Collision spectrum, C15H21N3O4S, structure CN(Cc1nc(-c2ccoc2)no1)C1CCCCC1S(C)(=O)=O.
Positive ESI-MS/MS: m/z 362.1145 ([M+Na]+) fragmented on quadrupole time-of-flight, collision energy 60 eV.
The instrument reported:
strong (>30%): 79.0550 [C6H7+] 81.0700 [C6H9+] 124.1126 [C8H14N+]
medium (5-30%): 77.0379 79.0522 80.9984 95.0864 [C7H11+] 121.0427
Collision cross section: 180.3
